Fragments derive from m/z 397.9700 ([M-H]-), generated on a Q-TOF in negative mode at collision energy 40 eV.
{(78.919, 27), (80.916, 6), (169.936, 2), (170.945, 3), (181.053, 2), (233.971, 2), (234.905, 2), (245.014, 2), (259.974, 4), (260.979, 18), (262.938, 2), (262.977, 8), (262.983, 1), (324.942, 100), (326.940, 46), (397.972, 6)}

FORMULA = C15H14BrNO5S
DIAGNOSTIC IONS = 78.919 = bromide
SMILES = CCOc1cc(S(=O)(=O)Nc2cccc(C(=O)O)c2)ccc1Br
NAME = 3-(4-bromo-3-ethoxybenzenesulfonamido)benzoic acid
